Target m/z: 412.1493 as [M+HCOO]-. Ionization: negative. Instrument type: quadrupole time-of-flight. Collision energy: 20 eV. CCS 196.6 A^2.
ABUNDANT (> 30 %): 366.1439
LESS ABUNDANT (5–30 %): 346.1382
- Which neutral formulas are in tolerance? C18H20F3N3O2 (+0.9 ppm), C21H22FN3S (-2.0 ppm), C16H31ClNO2PS (+2.5 ppm), C20H21N3O4 (-5.7 ppm); 74 CHNOPSFCl formulas within 10 ppm
- Neutral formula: C18H20F3N3O2
- Parent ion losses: CH2O2 (formic acid from the adduct) to 366.1439
- SMILES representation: Cn1cc(C(=O)NC2CCCN(CC(F)(F)F)C2)c2ccccc2c1=O
